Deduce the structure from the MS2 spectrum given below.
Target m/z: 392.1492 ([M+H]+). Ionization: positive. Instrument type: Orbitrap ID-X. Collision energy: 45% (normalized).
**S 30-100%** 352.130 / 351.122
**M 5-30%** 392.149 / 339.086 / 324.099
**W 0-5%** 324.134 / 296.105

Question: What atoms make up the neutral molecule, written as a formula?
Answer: C23H21NO5
Question: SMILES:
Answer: CCc1cc2c(=O)c(-c3ccc4c(c3)OCCCO4)c(C)oc2cc1OCC#N
